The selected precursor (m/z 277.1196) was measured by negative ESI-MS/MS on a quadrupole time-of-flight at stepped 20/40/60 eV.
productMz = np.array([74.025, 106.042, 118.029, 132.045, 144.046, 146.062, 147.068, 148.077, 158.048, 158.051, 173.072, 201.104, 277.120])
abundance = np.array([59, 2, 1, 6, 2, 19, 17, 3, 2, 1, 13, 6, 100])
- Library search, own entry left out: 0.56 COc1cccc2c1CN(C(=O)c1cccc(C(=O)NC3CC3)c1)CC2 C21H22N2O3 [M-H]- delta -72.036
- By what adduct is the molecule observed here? [M-H]-
- Anyone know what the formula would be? C14H18N2O4
- Annotate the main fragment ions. 173.072 C10H9N2O-; 146.062 C9H8NO-; 74.025 C2H4NO2-
- Diagnostic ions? 74.025 = glycinate
- Structure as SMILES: COc1cccc2c1N(CC(=O)NCC(=O)O)CCC2
- Which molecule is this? 2-[2-(8-methoxy-1,2,3,4-tetrahydroquinolin-1-yl)acetamido]acetic acid
